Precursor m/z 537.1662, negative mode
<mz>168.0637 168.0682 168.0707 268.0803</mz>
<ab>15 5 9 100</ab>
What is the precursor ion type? [2M-H]-
Anyone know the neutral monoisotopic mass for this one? 269.0875
Deduce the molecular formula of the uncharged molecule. C10H14F3NO4
Determine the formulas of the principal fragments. 268.0803 C10H13F3NO4-; 168.0637 C6H9F3NO-
Unsaturation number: 3
Detected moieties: carboxylic acid; amide; pyrrolidine; trifluoromethyl
Which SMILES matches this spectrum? O=C(O)C1CCN(C(=O)CCOCC(F)(F)F)C1
Name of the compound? 1-[3-(2,2,2-trifluoroethoxy)propanoyl]pyrrolidine-3-carboxylic acid
Which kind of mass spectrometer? Bruker timsTOF Pro 2
Which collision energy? 20 eV
CCS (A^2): 216.9
